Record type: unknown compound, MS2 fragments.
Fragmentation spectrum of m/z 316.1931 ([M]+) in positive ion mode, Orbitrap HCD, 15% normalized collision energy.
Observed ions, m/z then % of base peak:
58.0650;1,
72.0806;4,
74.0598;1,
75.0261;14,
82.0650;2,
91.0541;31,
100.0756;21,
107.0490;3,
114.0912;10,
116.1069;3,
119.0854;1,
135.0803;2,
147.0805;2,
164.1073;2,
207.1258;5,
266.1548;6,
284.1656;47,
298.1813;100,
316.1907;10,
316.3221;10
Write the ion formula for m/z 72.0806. C4H10N+. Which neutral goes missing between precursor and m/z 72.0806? C18H14N. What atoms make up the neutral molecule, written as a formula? C22H24N2. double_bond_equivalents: 12. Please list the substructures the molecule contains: secondary amine; benzene ring; pyridine; piperidine. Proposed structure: c1(CCC2CCNCC2)cc(-c2ccccc2)nc2ccccc12. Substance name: Pipequaline.
